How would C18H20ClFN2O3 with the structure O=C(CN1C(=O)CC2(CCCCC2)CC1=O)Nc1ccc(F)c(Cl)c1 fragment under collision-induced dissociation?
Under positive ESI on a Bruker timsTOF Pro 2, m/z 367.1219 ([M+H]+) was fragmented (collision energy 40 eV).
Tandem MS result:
    67.0544,3 "C5H7+"
    81.0698,9 "C6H9+"
    84.0446,4 "C4H6NO+"
    95.0854,4 "C7H11+"
    109.1014,15 "C8H13+"
    119.0859,3 "C9H11+"
    121.1013,7 "C9H13+"
    123.0809,100 "C8H11O+"
    123.1174,4 "C9H15+"
    124.1128,8 "C8H14N+"
    137.0964,15 "C9H13O+"
    138.1277,3 "C9H16N+"
    149.0964,5 "C10H13O+"
    165.0919,4
    166.1234,82
    194.1179,26 "C11H16NO2+"
